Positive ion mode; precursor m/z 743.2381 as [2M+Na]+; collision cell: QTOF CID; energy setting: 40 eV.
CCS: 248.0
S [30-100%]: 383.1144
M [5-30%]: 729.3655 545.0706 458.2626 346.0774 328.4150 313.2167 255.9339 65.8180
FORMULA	C19H21ClN2O3
